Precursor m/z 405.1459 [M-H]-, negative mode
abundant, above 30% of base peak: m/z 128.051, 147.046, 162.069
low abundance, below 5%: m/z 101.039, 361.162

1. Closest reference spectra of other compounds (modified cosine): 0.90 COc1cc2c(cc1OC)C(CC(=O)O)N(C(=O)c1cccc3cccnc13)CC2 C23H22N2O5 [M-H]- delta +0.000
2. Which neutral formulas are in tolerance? C23H22N2O5 (+0.8 ppm), C15H32ClO8P (+2.1 ppm), C23H23ClN4O (-7.0 ppm); 161 CHNOPSFCl formulas within 10 ppm
3. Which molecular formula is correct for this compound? C23H22N2O5
4. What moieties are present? carboxylic acid, amide, methoxy, benzene ring, pyridine
5. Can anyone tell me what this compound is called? 2-[2-(isoquinoline-4-carbonyl)-6,7-dimethoxy-1,2,3,4-tetrahydroisoquinolin-1-yl]acetic acid
6. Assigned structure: COc1cc2c(cc1OC)C(CC(=O)O)N(C(=O)c1cncc3ccccc13)CC2
7. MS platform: Bruker timsTOF Pro 2
8. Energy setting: 40 eV
9. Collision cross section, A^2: 199.6
